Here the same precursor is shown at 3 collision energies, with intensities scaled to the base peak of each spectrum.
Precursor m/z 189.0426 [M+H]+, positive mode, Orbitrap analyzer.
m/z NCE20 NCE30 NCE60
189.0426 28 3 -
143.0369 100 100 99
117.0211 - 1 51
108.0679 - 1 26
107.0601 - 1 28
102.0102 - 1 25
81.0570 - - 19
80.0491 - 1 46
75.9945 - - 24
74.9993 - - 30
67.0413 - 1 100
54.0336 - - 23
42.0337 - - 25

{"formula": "C7H9ClN2O2", "smiles": "Cc1c(Cl)cnn1C(C)C(=O)O"}
